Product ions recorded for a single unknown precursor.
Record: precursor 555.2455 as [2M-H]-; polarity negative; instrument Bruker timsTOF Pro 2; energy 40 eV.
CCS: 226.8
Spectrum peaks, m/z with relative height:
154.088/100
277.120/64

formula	C14H18N2O4
name	6-[2-(5-methyl-1,2-oxazol-3-yl)acetyl]-6-azaspiro[2.5]octane-1-carboxylic acid
smiles	C(=O)(Cc1cc(C)on1)N1CCC2(CC1)CC2C(=O)O
